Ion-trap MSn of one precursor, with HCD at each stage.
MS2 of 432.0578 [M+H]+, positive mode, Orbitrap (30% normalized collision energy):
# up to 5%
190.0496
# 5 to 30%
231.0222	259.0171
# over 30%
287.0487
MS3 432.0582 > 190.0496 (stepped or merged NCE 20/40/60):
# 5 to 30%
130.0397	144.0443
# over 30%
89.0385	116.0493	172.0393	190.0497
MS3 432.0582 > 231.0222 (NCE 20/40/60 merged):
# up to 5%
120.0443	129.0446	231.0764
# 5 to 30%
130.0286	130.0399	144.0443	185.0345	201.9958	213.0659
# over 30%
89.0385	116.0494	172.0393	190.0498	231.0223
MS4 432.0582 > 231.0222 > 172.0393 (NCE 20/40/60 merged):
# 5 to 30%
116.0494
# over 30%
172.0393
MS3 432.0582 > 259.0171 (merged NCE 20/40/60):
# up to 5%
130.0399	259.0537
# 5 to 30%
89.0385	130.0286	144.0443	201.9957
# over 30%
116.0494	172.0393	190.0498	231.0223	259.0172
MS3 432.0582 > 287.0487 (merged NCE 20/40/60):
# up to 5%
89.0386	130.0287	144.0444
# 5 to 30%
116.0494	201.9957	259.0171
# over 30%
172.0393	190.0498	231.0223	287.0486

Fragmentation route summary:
C20H16ClFN3O3S+ -(C9H9ClFNO)-> C11H7N2O2S+ -(CHNS)-> C10H6NO2+
C20H16ClFN3O3S+ -(C8H9ClFN)-> C12H7N2O3S+
C20H16ClFN3O3S+ -(C6H5ClFN)-> C14H11N2O3S+
FORMULA: C20H15ClFN3O3S
SMILES: CCn1c(SCC(=O)Nc2ccc(F)c(Cl)c2)nc2c(oc3ccccc32)c1=O
